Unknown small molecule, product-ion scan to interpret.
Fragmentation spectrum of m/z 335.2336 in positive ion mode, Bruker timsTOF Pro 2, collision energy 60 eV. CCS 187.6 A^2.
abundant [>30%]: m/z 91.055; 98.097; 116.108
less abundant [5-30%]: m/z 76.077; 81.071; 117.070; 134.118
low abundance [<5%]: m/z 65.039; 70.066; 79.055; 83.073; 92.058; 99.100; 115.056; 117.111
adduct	[M+H]+
neutral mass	334.2256
precursor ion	C19H31N2O3+
fragments	116.108 C6H14NO+, 98.097 C6H12N+, 91.055 C7H7+
diagnostic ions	91.055 = benzyl/tropylium
formula	C19H30N2O3
smiles	CC(O)CN(C(=O)NC1CCC(c2ccccc2)CC1)C(C)CO
